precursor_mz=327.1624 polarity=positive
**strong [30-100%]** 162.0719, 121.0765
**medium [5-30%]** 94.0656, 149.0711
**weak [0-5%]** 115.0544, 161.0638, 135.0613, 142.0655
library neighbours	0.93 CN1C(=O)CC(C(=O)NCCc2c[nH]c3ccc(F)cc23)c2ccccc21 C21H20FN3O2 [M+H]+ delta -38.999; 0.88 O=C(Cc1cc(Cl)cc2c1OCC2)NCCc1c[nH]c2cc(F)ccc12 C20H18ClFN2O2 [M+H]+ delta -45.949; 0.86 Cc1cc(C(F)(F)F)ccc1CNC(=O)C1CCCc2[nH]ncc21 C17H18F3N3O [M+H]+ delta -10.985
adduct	[M+H]+
neutral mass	326.1543
candidate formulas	C18H19FN4O (+2.6 ppm), C10H18N10O3 (-3.7 ppm), C8H17F3N10O (+3.8 ppm), C21H18N4 (+6.1 ppm), C9H23ClN8O3 (-9.3 ppm); 40 CHNOPSFCl formulas within 10 ppm
formula	C18H19FN4O
precursor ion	C18H20FN4O+
fragments	162.0719 C10H9FN+; 161.0638 C10H8FN+; 149.0711 C8H9N2O+; 121.0765 C7H9N2+; 115.0544 C9H7+; 94.0656 C6H8N+
smiles	C(CNC(=O)C1CCc2cn[nH]c2C1)c1c[nH]c2ccc(F)cc12
name	N-[2-(5-fluoro-1H-indol-3-yl)ethyl]-4,5,6,7-tetrahydro-1H-indazole-6-carboxamide
instrument	Bruker timsTOF Pro 2
collision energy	40 eV
ccs	171.7
